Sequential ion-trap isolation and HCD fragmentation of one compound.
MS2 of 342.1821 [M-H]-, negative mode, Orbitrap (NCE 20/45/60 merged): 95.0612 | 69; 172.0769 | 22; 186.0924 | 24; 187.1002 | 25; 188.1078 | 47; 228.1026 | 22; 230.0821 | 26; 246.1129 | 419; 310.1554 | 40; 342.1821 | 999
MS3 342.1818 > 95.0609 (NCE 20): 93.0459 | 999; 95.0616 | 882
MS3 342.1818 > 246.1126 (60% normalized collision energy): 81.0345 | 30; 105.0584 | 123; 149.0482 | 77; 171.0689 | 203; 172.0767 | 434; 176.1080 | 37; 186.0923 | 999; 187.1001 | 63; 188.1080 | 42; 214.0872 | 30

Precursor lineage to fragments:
C19H24N3O3- -(C14H17NO3)-> C5H7N2-
C19H24N3O3- -(C5H8N2)-> C14H16NO3-
Q: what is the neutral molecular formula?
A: C19H25N3O3
Q: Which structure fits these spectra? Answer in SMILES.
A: COC(=O)C1=C(C)NC2=C(C(=O)CC(C)(C)C2)C1c1cnn(C)c1C
Q: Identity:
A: methyl 4-(1,5-dimethyl-1H-pyrazol-4-yl)-2,7,7-trimethyl-5-oxo-1,4,5,6,7,8-hexahydro-3-quinolinecarboxylate
